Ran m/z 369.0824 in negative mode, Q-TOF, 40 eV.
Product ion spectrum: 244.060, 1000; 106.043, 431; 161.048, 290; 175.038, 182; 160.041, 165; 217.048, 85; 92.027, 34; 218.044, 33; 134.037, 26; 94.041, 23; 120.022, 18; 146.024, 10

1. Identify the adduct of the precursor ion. [M-H]-
2. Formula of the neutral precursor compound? C15H13F3N4O4
3. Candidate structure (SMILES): O=C(O)C1Cn2cnnc2CN1C(=O)c1ccc(OCC(F)(F)F)cc1
